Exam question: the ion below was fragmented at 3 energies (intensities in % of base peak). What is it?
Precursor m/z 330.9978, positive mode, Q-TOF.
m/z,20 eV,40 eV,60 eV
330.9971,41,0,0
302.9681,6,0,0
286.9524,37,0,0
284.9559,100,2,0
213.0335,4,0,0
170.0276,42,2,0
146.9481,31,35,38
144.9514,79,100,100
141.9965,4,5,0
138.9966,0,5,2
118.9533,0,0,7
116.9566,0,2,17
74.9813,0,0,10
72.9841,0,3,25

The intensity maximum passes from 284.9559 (C10H6ClN2O2S2+) at low energy to 144.9514 (C5H2ClOS+) at high energy.
Adduct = [M+H]+
Fragments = 284.9559 C10H6ClN2O2S2+; 170.0276 C7H8NO2S+; 144.9514 C5H2ClOS+; 116.9566 C4H2ClS+
Formula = C12H11ClN2O3S2
Name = ethyl 2-{[(5-chlorothiophen-2-yl)formamido]methyl}-1,3-thiazole-4-carboxylate
Smiles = CCOC(=O)c1csc(CNC(=O)c2ccc(Cl)s2)n1
